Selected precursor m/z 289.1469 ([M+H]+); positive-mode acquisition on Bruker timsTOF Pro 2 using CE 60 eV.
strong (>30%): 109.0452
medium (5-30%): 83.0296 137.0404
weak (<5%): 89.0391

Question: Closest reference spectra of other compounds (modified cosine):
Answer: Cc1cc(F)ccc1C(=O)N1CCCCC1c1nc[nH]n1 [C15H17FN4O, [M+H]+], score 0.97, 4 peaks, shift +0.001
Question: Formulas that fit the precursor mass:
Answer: C15H17FN4O (+3.4 ppm), C11H22F2O6 (+4.1 ppm), C12H21FN4OS (-8.3 ppm); 22 CHNOPSFCl formulas within 10 ppm
Question: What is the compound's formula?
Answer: C15H17FN4O
Question: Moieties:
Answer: amide; benzene ring; aryl fluoride
Question: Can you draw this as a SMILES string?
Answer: Cc1cc(F)ccc1C(=O)NCc1nnc(C)n1C1CC1
